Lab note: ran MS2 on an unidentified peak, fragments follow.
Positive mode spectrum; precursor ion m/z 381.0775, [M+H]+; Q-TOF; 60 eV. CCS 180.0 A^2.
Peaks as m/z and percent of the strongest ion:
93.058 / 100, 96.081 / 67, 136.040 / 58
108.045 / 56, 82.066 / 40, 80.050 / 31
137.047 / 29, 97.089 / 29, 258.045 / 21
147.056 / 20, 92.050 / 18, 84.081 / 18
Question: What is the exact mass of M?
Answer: 380.0694
Question: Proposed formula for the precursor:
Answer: C18H19Cl2N2O3+
Question: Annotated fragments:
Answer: 258.045 C12H14Cl2NO+, 136.040 C7H6NO2+, 108.045 C6H6NO+, 97.089 C6H11N+, 96.081 C6H10N+, 93.058 C6H7N+, 82.066 C5H8N+, 80.050 C5H6N+
Question: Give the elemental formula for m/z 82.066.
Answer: C5H8N+
Question: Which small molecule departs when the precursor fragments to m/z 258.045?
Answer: C6H5NO2
Question: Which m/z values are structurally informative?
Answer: 84.081 = tetrahydropyridinium (piperidine type)
Question: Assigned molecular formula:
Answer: C18H18Cl2N2O3
Question: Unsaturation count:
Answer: 10
Question: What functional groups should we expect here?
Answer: carboxylic acid, tertiary amine, benzene ring, pyridine, piperidine, aryl chloride
Question: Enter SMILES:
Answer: C1CC(Oc2ccc(Cl)c(Cl)c2)CN(Cc2ncccc2C(=O)O)C1
